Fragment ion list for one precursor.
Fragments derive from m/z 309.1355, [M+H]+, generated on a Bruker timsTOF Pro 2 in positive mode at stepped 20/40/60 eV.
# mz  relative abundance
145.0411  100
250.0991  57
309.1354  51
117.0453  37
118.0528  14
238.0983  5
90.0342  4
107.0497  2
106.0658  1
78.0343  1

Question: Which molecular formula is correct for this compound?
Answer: C17H16N4O2
Question: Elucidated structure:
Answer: CC(=O)NCc1ccc(NC(=O)c2ccc3nccn3c2)cc1
